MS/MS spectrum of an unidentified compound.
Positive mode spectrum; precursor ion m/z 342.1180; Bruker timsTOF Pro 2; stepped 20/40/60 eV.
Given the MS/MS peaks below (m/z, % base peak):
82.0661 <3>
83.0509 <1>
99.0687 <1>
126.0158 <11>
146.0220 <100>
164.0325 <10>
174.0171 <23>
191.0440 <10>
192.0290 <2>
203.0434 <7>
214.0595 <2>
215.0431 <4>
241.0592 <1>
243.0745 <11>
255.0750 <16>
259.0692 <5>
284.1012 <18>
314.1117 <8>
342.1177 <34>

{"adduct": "[M+H]+", "formula": "C14H14F3N5O2", "groups": "amide, alcohol, pyridine, pyrrolidine, trifluoromethyl", "smiles": "O=C(c1ccc(C(F)(F)F)cn1)N1CCC(O)(Cn2ccnn2)C1"}
